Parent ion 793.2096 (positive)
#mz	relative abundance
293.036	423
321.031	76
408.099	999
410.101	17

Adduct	[2M+Na]+
Neutral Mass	385.1096
Formula	C19H19N3O4S
Instrument	Bruker timsTOF Pro 2
Collision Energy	60 eV
Ccs	263.9
